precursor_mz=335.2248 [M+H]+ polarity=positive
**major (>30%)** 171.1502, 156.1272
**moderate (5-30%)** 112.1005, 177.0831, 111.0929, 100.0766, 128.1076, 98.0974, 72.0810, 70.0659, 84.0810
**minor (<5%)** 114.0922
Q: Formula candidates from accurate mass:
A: C20H31ClN2 (-0.2 ppm), C15H28F2N4O2 (-1.5 ppm), C18H27FN4O (+1.9 ppm), C10H26N10O3 (-4.2 ppm), C18H32F2OS (+10.0 ppm); 19 CHNOPSFCl formulas within 10 ppm
Q: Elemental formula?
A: C18H27FN4O
Q: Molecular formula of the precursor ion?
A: C18H28FN4O+
Q: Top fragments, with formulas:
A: 171.1502 C9H19N2O+; 156.1272 C8H16N2O+; 112.1005 C6H12N2+
Q: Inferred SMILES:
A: CCn1c(CN2CCN(CC(C)O)C(C)C2)nc2cc(F)ccc21
Q: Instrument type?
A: Bruker timsTOF Pro 2
Q: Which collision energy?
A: 40 eV
Q: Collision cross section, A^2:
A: 177.6
